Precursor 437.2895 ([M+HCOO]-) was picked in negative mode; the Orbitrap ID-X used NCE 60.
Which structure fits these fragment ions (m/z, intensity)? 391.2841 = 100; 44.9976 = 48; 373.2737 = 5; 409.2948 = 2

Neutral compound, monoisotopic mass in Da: 392.2927
Product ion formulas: 391.2841 C24H39O4-; 373.2737 C24H37O3-; 44.9976 CHO2-
Which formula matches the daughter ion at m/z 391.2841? C24H39O4-
Losses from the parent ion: CH2O2 (formic acid from the adduct) to 391.2841
Neutral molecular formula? C24H40O4
Identify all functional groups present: carboxylic acid, alcohol, steroid-type tetracycle
Proposed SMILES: CC(CCC(=O)O)C1CCC2C3C(O)CC4CC(O)CCC4(C)C3CCC12C
